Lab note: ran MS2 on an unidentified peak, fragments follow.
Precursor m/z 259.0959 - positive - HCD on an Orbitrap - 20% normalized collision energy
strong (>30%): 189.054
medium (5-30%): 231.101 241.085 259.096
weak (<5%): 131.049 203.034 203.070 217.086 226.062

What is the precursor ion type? [M+H]+. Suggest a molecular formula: C15H14O4. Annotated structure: C=C(C)C(=O)Cc1c(OC)ccc2ccc(=O)oc12. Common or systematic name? Murrayone.
